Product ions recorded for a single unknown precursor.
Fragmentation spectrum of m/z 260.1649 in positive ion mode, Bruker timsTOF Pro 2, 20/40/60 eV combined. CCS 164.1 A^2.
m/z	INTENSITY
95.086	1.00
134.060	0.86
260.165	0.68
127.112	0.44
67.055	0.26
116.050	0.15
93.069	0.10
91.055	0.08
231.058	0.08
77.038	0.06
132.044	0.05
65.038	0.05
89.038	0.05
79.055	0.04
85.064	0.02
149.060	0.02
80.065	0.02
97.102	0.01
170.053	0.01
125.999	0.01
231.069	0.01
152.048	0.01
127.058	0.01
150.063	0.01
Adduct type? [M+H-CH3OH]+
Formula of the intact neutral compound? C17H25NO3
Contained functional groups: amide; methoxy; benzene ring
Enter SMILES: C(OC)c1ccccc1C(=O)NC1CC(C)(OC)C1(C)C
